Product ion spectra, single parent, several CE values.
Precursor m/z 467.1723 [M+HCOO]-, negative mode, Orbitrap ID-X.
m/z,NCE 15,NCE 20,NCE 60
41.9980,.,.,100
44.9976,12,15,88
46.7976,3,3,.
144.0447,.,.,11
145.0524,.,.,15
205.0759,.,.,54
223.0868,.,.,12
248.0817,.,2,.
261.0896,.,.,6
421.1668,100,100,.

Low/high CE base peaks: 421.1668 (C26H21N4O2-) / 41.9980 (CNO-).
- Formula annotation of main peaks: 421.1668 C26H21N4O2-, 41.9980 CNO-
- Molecular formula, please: C26H22N4O2
- Write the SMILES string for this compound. COc1ccc2[nH]cc(CCNC(=O)c3cc(-c4ccccn4)nc4ccccc34)c2c1
- Can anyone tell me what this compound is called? N-[2-(5-METHOXY-1H-INDOL-3-YL)ETHYL]-2-(PYRIDIN-2-YL)QUINOLINE-4-CARBOXAMIDE
